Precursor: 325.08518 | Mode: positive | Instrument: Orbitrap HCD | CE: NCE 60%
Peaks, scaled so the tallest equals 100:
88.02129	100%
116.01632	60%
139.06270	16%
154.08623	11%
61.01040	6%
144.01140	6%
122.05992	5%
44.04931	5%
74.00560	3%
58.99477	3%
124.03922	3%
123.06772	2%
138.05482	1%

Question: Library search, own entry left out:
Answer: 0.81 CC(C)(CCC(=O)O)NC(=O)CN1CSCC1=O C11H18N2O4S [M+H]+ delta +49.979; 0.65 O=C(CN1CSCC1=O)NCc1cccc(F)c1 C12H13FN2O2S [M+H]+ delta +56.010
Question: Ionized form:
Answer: [M+H]+
Question: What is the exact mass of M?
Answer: 324.0780
Question: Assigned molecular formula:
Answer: C14H16N2O5S
Question: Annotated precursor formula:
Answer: C14H17N2O5S+
Question: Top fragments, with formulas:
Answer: 154.08623 C8H12NO2+, 144.01140 C5H6NO2S+, 139.06270 C7H9NO2+, 122.05992 C7H8NO+, 116.01632 C4H6NOS+, 88.02129 C3H6NS+, 61.01040 C2H5S+, 44.04931 C2H6N+
Question: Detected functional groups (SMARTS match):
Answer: amide; imide; methoxy; thioether; benzene ring
Question: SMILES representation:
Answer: COc1ccc(NC(=O)CN2C(=O)CSCC2=O)c(OC)c1
